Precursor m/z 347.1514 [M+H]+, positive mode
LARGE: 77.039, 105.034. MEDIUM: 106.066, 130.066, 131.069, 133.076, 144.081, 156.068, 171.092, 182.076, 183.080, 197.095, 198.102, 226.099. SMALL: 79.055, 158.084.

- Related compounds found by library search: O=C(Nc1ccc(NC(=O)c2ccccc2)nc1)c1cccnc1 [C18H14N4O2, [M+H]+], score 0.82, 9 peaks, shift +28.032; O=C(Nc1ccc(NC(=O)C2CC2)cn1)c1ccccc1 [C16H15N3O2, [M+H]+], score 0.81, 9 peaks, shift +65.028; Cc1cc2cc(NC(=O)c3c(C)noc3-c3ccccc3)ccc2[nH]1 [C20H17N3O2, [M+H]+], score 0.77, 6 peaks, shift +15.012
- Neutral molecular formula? C20H18N4O2
- Count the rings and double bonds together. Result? 14
- Translate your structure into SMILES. Cc1ccc(C(=O)Nc2ccc(NC(=O)c3ccccc3)nc2)c(C)n1
- Compound: N-(6-benzamidopyridin-3-yl)-2,6-dimethylpyridine-3-carboxamide
- Which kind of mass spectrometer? Bruker timsTOF Pro 2
- CE: 60 eV
- CCS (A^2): 194.1
